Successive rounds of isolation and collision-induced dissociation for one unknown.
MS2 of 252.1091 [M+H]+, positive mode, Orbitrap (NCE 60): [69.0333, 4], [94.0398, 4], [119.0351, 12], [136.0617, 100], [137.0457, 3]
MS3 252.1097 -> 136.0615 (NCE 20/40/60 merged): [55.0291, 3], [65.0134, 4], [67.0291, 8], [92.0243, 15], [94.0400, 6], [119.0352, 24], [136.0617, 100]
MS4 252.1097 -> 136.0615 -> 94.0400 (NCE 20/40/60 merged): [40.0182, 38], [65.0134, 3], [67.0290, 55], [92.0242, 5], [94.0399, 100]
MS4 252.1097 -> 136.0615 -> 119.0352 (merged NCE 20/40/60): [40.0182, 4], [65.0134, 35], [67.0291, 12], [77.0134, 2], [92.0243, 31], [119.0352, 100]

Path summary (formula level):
C10H14N5O3+ -(C5H8O3)-> C5H6N5+ -(CH2N2)-> C4H4N3+
C10H14N5O3+ -(C5H8O3)-> C5H6N5+ -(H3N)-> C5H3N4+
1. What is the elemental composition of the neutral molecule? C10H13N5O3
2. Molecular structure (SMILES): Nc1ncnc2c1ncn2C1OC(CO)CC1O
3. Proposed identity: Cordycepin
4. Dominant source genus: Cordyceps
